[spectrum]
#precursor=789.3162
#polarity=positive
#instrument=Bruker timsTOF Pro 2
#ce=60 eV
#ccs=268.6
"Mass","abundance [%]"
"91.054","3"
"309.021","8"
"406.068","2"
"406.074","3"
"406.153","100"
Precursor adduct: [2M+Na]+. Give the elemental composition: C16H25N5O4S. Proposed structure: CCc1noc(C2CC(O)CN2S(=O)(=O)c2c(CC)nn(C)c2CC)n1. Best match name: (3S,5R)-1-[(3,5-diethyl-1-methyl-1H-pyrazol-4-yl)sulfonyl]-5-(3-ethyl-1,2,4-oxadiazol-5-yl)pyrrolidin-3-ol.
